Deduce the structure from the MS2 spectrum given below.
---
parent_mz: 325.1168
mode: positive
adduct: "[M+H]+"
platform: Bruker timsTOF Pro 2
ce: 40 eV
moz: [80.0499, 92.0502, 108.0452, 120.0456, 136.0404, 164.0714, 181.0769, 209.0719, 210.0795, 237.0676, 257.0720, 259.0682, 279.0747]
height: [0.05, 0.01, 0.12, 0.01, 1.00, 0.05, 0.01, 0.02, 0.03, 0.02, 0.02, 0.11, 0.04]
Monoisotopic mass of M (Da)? 324.1086. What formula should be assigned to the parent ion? C16H16F3N2O2+. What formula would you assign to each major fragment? 259.0682 C14H9F2N2O+, 136.0404 C7H6NO2+, 80.0499 C5H6N+. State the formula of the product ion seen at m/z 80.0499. C5H6N+. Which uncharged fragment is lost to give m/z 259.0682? C2H7FO. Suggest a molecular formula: C16H15F3N2O2. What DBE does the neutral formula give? 9. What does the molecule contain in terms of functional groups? amide, benzene ring, pyridine, trifluoromethyl. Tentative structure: CCOc1nc(C)ccc1C(=O)Nc1ccccc1C(F)(F)F.
